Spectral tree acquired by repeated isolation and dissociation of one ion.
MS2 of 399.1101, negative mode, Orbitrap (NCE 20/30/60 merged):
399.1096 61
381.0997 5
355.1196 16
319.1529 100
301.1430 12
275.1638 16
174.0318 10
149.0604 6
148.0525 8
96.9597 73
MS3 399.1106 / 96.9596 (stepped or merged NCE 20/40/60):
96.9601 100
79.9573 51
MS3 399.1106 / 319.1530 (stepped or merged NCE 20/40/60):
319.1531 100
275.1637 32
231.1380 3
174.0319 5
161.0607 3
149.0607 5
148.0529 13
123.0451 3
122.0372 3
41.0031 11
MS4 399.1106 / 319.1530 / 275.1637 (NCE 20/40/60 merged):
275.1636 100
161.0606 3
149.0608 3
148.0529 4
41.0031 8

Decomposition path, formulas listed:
C18H23O8S-, minus C18H22O4 gives HO4S-
C18H23O8S-, minus O3S gives C18H23O5-, minus CO2 gives C17H23O3-
- State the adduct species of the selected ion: [M-H]-
- What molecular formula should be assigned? C18H24O8S
- Canonical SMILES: C1C=Cc2cc(OS(=O)(=O)O)cc(O)c2C(=O)OC(C)CCCC(O)CC1
